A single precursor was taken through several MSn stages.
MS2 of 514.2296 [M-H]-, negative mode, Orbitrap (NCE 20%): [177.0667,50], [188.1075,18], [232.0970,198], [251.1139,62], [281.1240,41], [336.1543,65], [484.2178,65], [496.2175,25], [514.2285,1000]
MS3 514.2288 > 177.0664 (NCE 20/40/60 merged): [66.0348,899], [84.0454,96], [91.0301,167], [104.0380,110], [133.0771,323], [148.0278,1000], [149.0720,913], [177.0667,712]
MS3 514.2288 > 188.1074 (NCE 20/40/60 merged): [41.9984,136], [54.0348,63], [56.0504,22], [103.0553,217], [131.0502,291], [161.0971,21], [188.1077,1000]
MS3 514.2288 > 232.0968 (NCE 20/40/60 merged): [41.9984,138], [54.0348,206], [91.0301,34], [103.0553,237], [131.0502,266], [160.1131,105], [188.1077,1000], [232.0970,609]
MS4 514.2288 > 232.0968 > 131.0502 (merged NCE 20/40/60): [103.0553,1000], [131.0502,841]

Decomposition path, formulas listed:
C25H32N5O7- -(C16H23N3O5)-> C9H9N2O2-
C25H32N5O7- -(C13H18N4O6)-> C12H14NO-
C25H32N5O7- -(C12H18N4O4)-> C13H14NO3- -(C4H7NO2)-> C9H7O-
Formula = C25H33N5O7
Class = Peptidomimetics / Hybrid peptides
Name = Asterinin D
Smiles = c1ccc(C(=O)NC(CC)C(=O)NC(CO)C(=O)NC(CC(=O)NC(CC)C(=O)O)c2ccccc2)[nH]1
Main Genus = Aster
